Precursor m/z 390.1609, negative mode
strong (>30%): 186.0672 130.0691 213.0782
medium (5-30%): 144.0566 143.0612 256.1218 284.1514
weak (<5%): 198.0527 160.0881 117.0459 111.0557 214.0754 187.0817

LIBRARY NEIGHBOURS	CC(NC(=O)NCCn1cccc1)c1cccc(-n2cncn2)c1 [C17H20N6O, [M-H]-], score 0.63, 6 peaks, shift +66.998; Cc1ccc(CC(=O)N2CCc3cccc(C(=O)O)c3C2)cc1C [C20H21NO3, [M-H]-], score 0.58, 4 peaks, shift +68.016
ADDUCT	[M+HCOO]-
FORMULA	C17H23N5OS
FRAGMENTS	213.0782 C11H9N4O-, 186.0672 C10H8N3O-, 144.0566 C8H6N3-, 143.0612 C9H7N2-, 130.0691 C6H12NS-
GROUPS	urea, thioether, benzene ring
SMILES	c1ccc(C(C)NC(=O)N2CCSC(C)(C)C2)cc1-n1cncn1
INSTRUMENT	Bruker timsTOF Pro 2
COLLISION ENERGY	40 eV
CCS	190.4
